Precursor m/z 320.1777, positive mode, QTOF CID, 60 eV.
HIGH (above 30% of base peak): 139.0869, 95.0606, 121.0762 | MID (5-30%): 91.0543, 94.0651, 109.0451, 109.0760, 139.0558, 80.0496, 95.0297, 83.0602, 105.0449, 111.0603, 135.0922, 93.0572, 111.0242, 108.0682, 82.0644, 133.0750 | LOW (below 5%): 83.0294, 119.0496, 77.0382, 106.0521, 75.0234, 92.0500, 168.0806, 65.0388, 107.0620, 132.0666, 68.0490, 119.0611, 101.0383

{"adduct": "[M+H]+", "formula": "C17H22FN3O2", "fragments": "139.0869 C7H11N2O+; 121.0762 C7H9N2+; 95.0606 C5H7N2+; 94.0651 C6H8N+; 91.0543 C7H7+", "diagnostic_ions": "109.0451 = fluorobenzyl", "smiles": "Cn1cc(C2CN(CCOc3ccccc3F)CC2CO)cn1"}
